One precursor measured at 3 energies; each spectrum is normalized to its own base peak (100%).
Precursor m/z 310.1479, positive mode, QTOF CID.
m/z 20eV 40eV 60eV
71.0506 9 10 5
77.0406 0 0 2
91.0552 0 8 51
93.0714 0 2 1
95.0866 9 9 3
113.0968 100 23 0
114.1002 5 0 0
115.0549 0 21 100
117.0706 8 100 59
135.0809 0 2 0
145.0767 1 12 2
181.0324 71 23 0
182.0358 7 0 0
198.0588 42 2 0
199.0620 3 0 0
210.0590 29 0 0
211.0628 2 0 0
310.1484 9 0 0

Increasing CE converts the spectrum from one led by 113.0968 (C7H13O+) to one led by 115.0549 (C9H7+).
adduct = [M+H]+
fragments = 210.0590 C10H12NO2S+; 198.0588 C9H12NO2S+; 181.0324 C9H9O2S+; 117.0706 C9H9+; 115.0549 C9H7+; 113.0968 C7H13O+; 91.0552 C7H7+
formula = C16H23NO3S
smiles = CC(NS(=O)(=O)c1ccc2c(c1)CCC2)C1CCCOC1
